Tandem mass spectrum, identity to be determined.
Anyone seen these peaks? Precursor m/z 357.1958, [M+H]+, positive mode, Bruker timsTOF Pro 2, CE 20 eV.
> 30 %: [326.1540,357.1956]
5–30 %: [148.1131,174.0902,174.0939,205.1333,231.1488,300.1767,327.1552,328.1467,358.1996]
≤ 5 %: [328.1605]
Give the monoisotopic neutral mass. 356.1882. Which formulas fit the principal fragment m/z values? 326.1540 C15H24N3O3S+; 300.1767 C14H26N3O2S+; 231.1488 C14H19N2O+; 205.1333 C12H17N2O+; 174.0902 C11H12NO+; 148.1131 C10H14N+. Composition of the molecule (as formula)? C16H28N4O3S. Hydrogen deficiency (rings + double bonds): 5. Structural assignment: CNC(=O)c1ccc(C2CCCCN2CCCNS(C)(=O)=O)n1C.
